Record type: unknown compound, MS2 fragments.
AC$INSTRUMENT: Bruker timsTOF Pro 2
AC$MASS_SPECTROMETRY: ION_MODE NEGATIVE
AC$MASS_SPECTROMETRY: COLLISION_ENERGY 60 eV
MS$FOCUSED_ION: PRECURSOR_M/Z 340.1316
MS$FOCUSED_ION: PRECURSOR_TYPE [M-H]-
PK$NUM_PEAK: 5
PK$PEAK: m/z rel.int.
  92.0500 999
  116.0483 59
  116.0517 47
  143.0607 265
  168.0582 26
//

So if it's [M-H]-, the molecule itself is 340.1316 + 1.0073 = 341.1389 Da.
Even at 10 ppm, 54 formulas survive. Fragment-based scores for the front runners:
C15H20FN3O5 +0.5 ppm, 100%
C16H24NO5P -1.0 ppm, 100%
C17H24ClNO4 -1.5 ppm, 100%
C18H19N3O4 +3.9 ppm, 100%
Tied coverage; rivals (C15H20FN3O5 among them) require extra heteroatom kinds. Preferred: C18H19N3O4, +3.9 ppm, RDBE 11.
Fragment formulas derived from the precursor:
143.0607 C9H7N2-, loss of C9H11NO4
116.0517 C8H6N-, loss of C10H12N2O4
92.0500 C6H6N-, loss of C12H12N2O4
For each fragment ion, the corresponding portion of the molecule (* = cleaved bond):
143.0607 *c1ccn(-c2ccccc2)n1
Match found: C18H19N3O4 / O=C(c1ccn(-c2ccccc2)n1)N1CC2COCCC2(C(=O)O)C1
